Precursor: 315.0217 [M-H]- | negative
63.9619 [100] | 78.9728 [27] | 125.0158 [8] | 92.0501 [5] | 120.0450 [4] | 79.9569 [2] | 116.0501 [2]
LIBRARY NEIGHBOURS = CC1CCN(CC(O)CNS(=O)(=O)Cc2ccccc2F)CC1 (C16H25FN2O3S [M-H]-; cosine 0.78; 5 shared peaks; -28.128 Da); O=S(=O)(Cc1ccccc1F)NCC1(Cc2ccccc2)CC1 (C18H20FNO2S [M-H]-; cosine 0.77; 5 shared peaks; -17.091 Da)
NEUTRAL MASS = 316.0285
FORMULA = C12H13ClN2O4S
SMILES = CN1C(=O)CC(NS(=O)(=O)Cc2ccccc2Cl)C1=O
INSTRUMENT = Orbitrap ID-X
COLLISION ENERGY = NCE 60
